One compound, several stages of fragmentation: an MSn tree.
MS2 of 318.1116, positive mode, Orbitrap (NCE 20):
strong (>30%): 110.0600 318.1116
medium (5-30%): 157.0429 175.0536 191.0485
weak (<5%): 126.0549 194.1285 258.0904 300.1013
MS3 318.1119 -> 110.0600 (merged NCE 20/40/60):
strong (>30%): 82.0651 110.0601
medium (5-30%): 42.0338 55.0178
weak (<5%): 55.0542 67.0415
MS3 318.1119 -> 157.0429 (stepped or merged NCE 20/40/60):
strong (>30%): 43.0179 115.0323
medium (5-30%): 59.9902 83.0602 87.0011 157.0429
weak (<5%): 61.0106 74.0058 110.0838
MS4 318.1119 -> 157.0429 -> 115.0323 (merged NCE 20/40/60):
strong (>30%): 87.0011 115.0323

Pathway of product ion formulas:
C12H20N3O5S+ -(C6H12N2O4S)-> C6H8NO+
C12H20N3O5S+ -(C6H11NO4)-> C6H9N2OS+ -(C2H2O)-> C4H7N2S+
Fragmented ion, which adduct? [M+H]+
Suggest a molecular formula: C12H19N3O5S
Candidate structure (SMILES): CCn1cc(S(=O)(=O)N2CCOC(CC(=O)O)C2)nc1C
